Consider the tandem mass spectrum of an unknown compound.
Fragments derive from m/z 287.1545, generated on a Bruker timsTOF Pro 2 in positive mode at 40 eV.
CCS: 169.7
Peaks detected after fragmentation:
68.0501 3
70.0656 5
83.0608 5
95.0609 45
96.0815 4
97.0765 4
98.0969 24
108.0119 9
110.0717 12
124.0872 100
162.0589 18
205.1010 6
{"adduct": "[M+H]+", "neutral_mass": "286.1463", "formula": "C12H22N4O2S", "rdbe": "4", "smiles": "CN(Cc1cnn(C)c1)S(=O)(=O)N1CCCCCC1", "name": "N-methyl-N-[(1-methyl-1H-pyrazol-4-yl)methyl]azepane-1-sulfonamide"}
